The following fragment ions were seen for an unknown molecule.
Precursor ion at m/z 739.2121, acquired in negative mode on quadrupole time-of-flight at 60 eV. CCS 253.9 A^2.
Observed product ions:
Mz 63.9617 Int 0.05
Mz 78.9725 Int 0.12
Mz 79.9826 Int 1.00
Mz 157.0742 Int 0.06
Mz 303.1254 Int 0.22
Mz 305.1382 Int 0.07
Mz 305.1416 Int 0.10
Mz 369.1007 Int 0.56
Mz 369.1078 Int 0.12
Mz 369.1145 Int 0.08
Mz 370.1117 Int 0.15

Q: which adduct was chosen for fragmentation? [2M-H]-. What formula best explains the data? C18H18N4O3S. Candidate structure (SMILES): c1(Cn2cc(C(=O)Nc3ccc(CS(N)(=O)=O)cc3)cn2)ccccc1.
